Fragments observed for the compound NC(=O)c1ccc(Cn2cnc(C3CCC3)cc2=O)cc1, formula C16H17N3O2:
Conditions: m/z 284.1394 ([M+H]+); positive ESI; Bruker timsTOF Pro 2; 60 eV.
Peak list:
major [over 30%]: 106.0656
moderate [5 to 30%]: 77.0392 / 79.0550
minor [up to 5%]: 90.0466 / 89.0394
